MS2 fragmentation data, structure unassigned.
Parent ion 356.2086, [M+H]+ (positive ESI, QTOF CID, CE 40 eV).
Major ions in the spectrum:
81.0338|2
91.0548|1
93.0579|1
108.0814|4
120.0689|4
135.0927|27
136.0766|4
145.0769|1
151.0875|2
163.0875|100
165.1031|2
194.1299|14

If [M+H]+ is correct, the neutral compound is 356.2086 - 1.0073 = 355.2013 Da.
formula_candidates=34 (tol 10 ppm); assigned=C19H25N5O2; error=+1.4 ppm; rdbe=10
Peak-by-peak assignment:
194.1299 C10H16N3O+, loss of C9H10N2O
163.0875 C9H11N2O+, loss of C10H15N3O
136.0766 C8H10NO+, loss of C11H16N4O
135.0927 C8H11N2+, loss of C11H15N3O2
120.0689 C7H8N2+, loss of C12H18N3O2
108.0814 C7H10N+, loss of C12H16N4O2
The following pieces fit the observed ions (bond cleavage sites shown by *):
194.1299 *N1CC2CCCC2(c2nnc(C)o2)C1
163.0875 *C(=O)c1c(CC)ncnc1CC
136.0766 *C(=O)N1CC2CCCC2(*)C1
135.0927 *c1c(CC)ncnc1CC
The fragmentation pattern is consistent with CCc1ncnc(CC)c1C(=O)N1CC2CCCC2(c2nnc(C)o2)C1, formula C19H25N5O2.
Stereo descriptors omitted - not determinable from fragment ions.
